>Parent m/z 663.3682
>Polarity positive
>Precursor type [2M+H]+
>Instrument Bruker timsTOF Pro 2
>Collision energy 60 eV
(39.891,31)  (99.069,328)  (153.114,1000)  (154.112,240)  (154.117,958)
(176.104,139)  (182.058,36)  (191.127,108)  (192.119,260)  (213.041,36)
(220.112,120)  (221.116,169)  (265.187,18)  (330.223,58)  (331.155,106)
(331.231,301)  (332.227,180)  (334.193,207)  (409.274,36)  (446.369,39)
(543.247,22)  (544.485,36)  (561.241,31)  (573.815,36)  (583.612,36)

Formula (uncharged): C17H22FN5O
Top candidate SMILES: c1(CNC(=O)C2CCCN(Cc3cccc(F)c3)C2)nncn1C
